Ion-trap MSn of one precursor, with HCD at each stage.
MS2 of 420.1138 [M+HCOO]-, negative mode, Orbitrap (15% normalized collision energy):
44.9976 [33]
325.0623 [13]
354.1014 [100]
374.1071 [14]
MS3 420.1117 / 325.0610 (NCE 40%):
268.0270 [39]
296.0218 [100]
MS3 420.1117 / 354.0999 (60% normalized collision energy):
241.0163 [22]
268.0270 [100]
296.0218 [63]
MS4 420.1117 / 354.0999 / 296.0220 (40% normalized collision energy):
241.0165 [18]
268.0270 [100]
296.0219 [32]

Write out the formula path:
C20H20ClFN3O4-, minus CH3FO2 gives C19H17ClN3O2-, minus C4H10 gives C15H7ClN3O2-
1. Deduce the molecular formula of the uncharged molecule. C19H19ClFN3O2
2. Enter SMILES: C(Nc1ncnc2cc(OCC)c(OCC)cc12)c1c(F)cccc1Cl
3. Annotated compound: N-(2-chloro-6-fluorobenzyl)-6,7-diethoxyquinazolin-4-amine
